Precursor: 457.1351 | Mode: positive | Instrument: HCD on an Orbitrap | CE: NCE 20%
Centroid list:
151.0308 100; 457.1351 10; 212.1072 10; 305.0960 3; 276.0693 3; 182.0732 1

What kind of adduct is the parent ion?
[M+H]+
Exact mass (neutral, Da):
456.1274
What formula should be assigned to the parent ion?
C24H26ClN2O3S+
Main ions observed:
151.0308 C9H8Cl+
Deduce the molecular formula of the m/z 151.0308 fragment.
C9H8Cl+
Product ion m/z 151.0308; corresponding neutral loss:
C15H18N2O3S
Provide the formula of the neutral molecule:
C24H25ClN2O3S
Likely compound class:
Sulfanilides
Output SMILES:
COc1ccc(S(=O)(=O)Nc2ccccc2CN(C)CC=Cc2ccc(Cl)cc2)cc1
Common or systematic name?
kn-92
